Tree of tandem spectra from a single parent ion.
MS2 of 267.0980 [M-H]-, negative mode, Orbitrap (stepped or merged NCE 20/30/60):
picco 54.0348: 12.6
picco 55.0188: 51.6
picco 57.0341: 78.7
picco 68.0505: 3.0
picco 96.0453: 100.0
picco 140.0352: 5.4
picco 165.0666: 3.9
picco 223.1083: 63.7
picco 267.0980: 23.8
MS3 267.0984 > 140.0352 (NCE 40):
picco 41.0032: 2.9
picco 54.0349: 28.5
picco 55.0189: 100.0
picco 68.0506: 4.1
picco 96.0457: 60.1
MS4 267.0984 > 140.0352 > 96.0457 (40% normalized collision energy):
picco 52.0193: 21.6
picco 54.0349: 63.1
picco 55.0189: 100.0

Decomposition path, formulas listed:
C12H15N2O5- -(C6H9NO2)-> C6H6NO3- -(CO2)-> C5H6NO-
1. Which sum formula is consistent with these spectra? C12H16N2O5
2. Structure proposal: OC(=O)CC1COCCN1C(=O)c1oc(C)nc1C
